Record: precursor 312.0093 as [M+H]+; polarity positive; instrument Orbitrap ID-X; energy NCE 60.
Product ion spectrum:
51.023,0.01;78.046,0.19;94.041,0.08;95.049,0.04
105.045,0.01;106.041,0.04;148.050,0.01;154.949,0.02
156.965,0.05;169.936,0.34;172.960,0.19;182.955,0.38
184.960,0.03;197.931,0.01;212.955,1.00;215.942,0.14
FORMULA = C10H10BrN5O2
RDBE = 8
GROUPS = amide; methoxy; benzene ring; aryl bromide
SMILES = COc1ccc(Br)cc1C(=O)Nc1nnn(C)n1
